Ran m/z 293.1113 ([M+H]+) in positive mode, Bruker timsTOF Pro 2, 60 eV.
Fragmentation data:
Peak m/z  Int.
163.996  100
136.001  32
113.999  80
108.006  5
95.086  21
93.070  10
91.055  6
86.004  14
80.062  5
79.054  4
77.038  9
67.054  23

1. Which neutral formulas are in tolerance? C12H15F3N2O3 (+1.9 ppm), C9H17ClN6O3 (-3.6 ppm), C15H20N2S2 (-9.5 ppm); 37 CHNOPSFCl formulas within 10 ppm
2. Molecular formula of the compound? C12H15F3N2O3
3. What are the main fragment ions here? 163.996 C5HF3NO2+; 136.001 C4HF3NO+; 108.006 C3HF3N+; 95.086 C7H11+; 93.070 C7H9+; 80.062 C6H8+; 77.038 C6H5+; 67.054 C5H7+
4. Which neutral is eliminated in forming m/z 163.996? C7H15NO
5. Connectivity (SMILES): CC1(C)CCC(CNC(=O)c2ncoc2C(F)(F)F)O1
